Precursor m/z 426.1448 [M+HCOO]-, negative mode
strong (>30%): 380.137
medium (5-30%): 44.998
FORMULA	C19H19F4N3O
NEUTRAL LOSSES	CH2O2 (formic acid from the adduct) to 380.137
RDBE	10
CLASS	Pyridines and derivatives / Phenylpyridines
SMILES	O=C(NC1CCN(CC(F)(F)F)CC1)c1ccc(-c2cccc(F)c2)nc1
INSTRUMENT	Orbitrap ID-X
COLLISION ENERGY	15% (normalized)
